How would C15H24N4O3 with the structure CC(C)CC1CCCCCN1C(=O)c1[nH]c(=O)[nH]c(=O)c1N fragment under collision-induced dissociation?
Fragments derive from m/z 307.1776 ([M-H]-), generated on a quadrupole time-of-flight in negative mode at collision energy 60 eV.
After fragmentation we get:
m/z;Intensity
80.0247;5
81.9931;100
82.0168;50
83.0253;14
95.0501;4
107.0130;3
109.0051;3
110.0113;4
125.0231;13
126.0308;4
150.0315;11
152.0091;3
160.0524;3
CCS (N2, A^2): 173.8
